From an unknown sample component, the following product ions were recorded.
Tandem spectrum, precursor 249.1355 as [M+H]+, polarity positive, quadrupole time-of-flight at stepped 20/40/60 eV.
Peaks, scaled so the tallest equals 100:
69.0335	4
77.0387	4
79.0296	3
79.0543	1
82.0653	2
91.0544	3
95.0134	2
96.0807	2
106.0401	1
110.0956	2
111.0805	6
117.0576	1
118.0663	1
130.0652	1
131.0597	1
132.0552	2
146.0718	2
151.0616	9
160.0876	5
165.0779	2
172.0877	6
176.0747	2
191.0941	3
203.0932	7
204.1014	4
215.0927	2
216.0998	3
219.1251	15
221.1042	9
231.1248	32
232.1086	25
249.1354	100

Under [M+H]+, neutral M equals 249.1355 - 1.0073 = 248.1282 Da.
At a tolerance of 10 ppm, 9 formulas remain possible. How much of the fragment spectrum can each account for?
C12H16N4O2 +3.6 ppm, 91%
C12H24OS2 +5.5 ppm, 54%
C7H17ClN8 +7.1 ppm, 28%
The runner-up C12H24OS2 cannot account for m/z 232.1086, which C12H16N4O2 explains as C12H14N3O2+.
Fragment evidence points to C12H16N4O2; deviation +3.6 ppm, 7 rings plus double bonds.
Formulas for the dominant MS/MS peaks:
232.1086 C12H14N3O2+, loss of ammonia (H3N)
231.1248 C12H15N4O+, loss of water (H2O)
221.1042 C10H13N4O2+, loss of ethylene (C2H4)
219.1251 C11H15N4O+, loss of formaldehyde (CH2O)
203.0932 C10H11N4O+, loss of C2H6O
172.0877 C10H10N3+, loss of C2H7NO2
151.0616 C6H7N4O+, loss of C6H10O
Product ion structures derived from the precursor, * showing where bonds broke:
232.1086 *C(=O)c1ccc(N2CCCC3OCCC32)nn1
231.1248 *CCC1C(*)CCCN1c1ccc(C(N)=O)nn1
219.1251 *CC1C(*)CCCN1c1ccc(C(N)=O)nn1
203.0932 *C1CCCN(c2ccc(C(N)=O)nn2)C1*
So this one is 6-[(3aR,7aR)-octahydrofuro[3,2-b]pyridin-4-yl]pyridazine-3-carboxamide, C12H16N4O2, with SMILES NC(=O)c1ccc(N2CCCC3OCCC32)nn1.
